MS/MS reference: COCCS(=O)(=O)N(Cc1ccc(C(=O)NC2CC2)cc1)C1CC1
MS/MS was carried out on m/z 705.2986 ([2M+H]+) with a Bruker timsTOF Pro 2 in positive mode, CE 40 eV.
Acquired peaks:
strong [>30%]:
174.0918 [C11H12NO+] 296.0958 [C14H18NO4S+] 353.1529 [C17H25N2O4S+]
medium [5-30%]:
146.0966 [C10H12N+] 172.0755 [C11H10NO+]
weak [<5%]:
129.0700 [C10H9+]
